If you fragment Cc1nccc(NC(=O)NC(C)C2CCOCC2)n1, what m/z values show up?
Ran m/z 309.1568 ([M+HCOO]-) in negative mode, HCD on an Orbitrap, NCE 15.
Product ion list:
44.9977=9.7
108.0564=53.7 (C5H6N3-)
263.1514=100.0 (C13H19N4O2-)
